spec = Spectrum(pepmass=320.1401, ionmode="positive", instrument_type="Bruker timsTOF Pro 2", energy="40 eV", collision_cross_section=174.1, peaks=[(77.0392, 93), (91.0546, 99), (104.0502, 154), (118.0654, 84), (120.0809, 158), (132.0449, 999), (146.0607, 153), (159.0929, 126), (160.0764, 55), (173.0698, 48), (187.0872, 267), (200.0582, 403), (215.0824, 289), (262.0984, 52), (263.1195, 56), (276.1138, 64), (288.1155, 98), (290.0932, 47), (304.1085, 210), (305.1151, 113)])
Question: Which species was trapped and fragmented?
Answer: [M+H-CH3OH]+
Question: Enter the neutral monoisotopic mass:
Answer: 351.1583
Question: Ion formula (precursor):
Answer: C19H18N3O2+
Question: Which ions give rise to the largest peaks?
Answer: 304.1085 C18H14N3O2+; 215.0824 C12H11N2O2+; 200.0582 C11H8N2O2+; 187.0872 C11H11N2O+; 146.0607 C9H8NO+; 132.0449 C8H6NO+; 120.0809 C8H10N+; 104.0502 C7H6N+
Question: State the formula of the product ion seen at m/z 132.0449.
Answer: C8H6NO+
Question: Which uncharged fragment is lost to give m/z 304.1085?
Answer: CH4
Question: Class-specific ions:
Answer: 91.0546 = benzyl/tropylium
Question: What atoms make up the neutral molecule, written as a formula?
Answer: C20H21N3O3
Question: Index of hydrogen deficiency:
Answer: 12
Question: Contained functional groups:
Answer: amide; methoxy; benzene ring; pyrazole
Question: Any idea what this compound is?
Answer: N-[3-(methoxymethyl)phenyl]-3-(2-methoxyphenyl)-1-methyl-1H-pyrazole-4-carboxamide
Question: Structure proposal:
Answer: COCc1cccc(NC(=O)c2cn(C)nc2-c2ccccc2OC)c1
